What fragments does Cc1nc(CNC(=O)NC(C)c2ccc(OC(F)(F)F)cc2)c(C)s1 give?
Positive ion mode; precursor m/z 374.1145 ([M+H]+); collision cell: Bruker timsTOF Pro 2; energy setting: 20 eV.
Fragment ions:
Strong, above 30% of base peak	126.038 [C6H8NS+], 143.064
Medium, 5-30%	169.044, 186.070, 189.053 [C9H8F3O+], 374.115 [C16H19F3N3O2S+]
Weak, below 5%	85.011, 128.033, 145.060
CCS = 182.6
